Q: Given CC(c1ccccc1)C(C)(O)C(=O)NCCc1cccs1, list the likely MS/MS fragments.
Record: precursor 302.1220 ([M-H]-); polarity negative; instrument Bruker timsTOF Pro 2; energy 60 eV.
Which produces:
{97.011, 1.00} C5H5S-; {96.003, 0.62} C5H4S-; {86.025, 0.06} C3H4NO2-
